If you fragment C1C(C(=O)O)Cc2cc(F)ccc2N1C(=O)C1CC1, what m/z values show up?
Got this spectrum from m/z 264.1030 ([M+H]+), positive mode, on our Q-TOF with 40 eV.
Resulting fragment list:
69.0339 55 C4H5O+
122.0399 2 C7H5FN+
130.0660 11
133.0453 2 C9H6F+
135.0483 17 C8H6FN+
148.0546 6 C9H7FN+
150.0360 2 C8H5FNO+
150.0721 100 C9H9FN+
160.0568 7 C10H7FN+
178.0666 31 C10H9FNO+
190.1029 3 C12H13FN+
Ion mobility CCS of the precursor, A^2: 153.7
